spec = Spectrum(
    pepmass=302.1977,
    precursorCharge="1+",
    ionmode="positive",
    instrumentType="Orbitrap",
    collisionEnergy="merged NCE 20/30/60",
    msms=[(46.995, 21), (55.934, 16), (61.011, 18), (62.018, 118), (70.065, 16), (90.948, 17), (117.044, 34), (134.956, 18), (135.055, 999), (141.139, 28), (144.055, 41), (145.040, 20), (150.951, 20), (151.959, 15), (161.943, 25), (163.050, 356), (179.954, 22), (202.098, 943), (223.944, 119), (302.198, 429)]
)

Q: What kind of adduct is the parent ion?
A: [M+H]+
Q: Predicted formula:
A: C16H23N5O
Q: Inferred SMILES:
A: CC(CNC(=O)c1ccc2cc[nH]c2n1)N1CCN(C)CC1
